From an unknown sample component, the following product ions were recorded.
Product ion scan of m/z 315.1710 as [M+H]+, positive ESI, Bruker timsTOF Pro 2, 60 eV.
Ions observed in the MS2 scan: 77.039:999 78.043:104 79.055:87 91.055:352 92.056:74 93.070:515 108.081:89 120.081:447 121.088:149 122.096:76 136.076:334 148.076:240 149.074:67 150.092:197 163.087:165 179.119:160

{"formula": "C18H22N2O3", "smiles": "COc1c(C)cnc(CN(C)C(=O)COc2ccccc2)c1C"}
